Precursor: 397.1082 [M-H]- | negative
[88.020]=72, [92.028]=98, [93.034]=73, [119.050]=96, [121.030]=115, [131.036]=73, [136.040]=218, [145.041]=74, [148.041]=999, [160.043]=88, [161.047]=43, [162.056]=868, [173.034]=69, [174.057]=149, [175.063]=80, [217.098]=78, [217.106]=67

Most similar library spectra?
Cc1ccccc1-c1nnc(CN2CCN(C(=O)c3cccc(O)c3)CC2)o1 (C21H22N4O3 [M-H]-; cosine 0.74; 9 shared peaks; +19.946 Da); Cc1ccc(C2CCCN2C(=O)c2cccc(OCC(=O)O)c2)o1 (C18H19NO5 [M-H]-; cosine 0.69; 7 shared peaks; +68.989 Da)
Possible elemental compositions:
C18H23F5S2 (-1.7 ppm), C12H17F3N6O6 (-1.7 ppm), C20H19ClN4O3 (+2.3 ppm), C13H26F3O6PS (+3.8 ppm), C10H25ClF2N6O2S2 (+4.5 ppm); 185 CHNOPSFCl formulas within 10 ppm
What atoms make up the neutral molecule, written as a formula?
C20H19ClN4O3
What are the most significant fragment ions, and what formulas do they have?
174.057 C10H8NO2-; 162.056 C9H8NO2-; 148.041 C8H6NO2-; 136.040 C7H6NO2-; 121.030 C7H5O2-
functional_groups:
amide; phenol; tertiary amine; benzene ring; piperazine; aryl chloride
What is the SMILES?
O=C(c1cccc(O)c1)N1CCN(Cc2nnc(-c3ccccc3Cl)o2)CC1
MS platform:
Bruker timsTOF Pro 2
CE:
60 eV
CCS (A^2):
191.7
